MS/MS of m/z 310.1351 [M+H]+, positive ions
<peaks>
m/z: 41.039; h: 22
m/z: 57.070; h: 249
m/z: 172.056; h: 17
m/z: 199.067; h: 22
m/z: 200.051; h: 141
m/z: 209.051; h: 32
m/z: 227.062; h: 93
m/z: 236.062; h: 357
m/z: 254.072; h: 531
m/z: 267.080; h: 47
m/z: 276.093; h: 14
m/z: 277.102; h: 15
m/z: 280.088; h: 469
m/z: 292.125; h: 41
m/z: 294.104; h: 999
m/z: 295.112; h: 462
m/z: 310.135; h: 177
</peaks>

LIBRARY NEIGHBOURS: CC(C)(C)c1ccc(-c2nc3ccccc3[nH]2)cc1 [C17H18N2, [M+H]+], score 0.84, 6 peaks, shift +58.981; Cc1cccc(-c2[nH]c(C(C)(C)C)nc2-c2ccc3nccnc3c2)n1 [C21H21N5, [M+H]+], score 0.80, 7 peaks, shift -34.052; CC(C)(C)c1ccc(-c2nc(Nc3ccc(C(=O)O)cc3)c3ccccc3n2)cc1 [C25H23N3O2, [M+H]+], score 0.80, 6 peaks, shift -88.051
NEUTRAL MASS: 309.1277
CANDIDATE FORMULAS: C18H16FN3O (+0.3 ppm), C10H17F6N3O (+0.8 ppm), C13H16F5N3 (+4.5 ppm); 15 CHNOPSFCl formulas within 5 ppm
FORMULA: C18H16FN3O
FRAGMENTS: 294.104 C17H13FN3O+; 280.088 C16H11FN3O+; 254.072 C14H9FN3O+
NEUTRAL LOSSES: C4H8 (butene) to 254.072
DIAGNOSTIC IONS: 57.070 = butyl cation
CLASS: Isoquinolones and derivatives
SMILES: CC(C)(C)c1nc2c3cc[nH]c(=O)c3c3cc(F)ccc3c2[nH]1
NAME: Pyridone 6
INSTRUMENT: Orbitrap ID-X
COLLISION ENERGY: 60% (normalized)
